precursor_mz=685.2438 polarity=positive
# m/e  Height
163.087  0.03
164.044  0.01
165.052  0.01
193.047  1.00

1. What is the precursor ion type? [2M+H]+
2. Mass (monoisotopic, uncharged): 342.1180
3. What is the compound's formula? C19H16F2N2O2
4. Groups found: amide, aniline nitrogen, benzene ring, furan, aryl fluoride
5. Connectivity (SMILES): CC(=O)Nc1ccc(NCc2ccc(-c3c(F)cccc3F)o2)cc1
6. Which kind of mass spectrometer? Bruker timsTOF Pro 2
7. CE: 60 eV
8. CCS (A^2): 244.7
